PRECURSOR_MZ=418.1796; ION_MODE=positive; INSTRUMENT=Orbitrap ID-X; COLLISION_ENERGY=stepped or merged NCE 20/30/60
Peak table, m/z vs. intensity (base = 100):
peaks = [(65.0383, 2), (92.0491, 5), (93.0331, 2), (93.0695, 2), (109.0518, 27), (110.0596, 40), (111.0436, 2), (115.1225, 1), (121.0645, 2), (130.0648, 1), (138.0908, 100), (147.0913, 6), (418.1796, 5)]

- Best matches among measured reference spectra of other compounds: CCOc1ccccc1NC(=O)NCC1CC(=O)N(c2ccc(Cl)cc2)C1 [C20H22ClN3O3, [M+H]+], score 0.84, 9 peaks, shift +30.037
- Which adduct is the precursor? [M+H]+
- Formulas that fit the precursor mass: C21H27N3O4S (+0.2 ppm), C16H30F3N3O2S2 (-2.0 ppm), C15H33Cl2N5O2S (-2.1 ppm), C19H32NO5PS (-3.7 ppm); 65 CHNOPSFCl formulas within 5 ppm
- Provide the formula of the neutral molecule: C21H27N3O4S
- Best-matching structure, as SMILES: C(=O)(Nc1ccc2c(c1)CCCN2S(=O)(=O)CCC)Nc1ccccc1OCC
